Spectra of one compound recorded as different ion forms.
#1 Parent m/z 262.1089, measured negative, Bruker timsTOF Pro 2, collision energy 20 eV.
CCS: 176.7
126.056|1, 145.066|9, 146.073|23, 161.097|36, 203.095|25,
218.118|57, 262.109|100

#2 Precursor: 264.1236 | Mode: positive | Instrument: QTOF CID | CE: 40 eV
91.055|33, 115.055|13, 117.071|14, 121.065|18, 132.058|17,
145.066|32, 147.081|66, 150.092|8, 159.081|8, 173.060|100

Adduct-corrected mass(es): 263.1162 from 262.1089 as [M-H]-; 263.1163 from 264.1236 as [M+H]+.
Formula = C14H17NO4
Fragments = from the [M+H]+ precursor, 173.060 C11H9O2+; 147.081 C10H11O+; 145.066 C10H9O+; 121.065 C8H9O+; 91.055 C7H7+
Smiles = COc1ccc(C2C(C(=O)O)CCC(=O)N2C)cc1
